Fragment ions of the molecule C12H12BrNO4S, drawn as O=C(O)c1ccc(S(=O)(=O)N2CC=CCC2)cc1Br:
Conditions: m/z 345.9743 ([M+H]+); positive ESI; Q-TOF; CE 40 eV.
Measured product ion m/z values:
5-30%: 91.0200 180.9270 [C7H2BrO+] 218.9099 [C6H4BrO2S+]. above 30% of base peak: 198.9402 142.9502 226.9464.
Ion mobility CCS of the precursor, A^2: 166.6
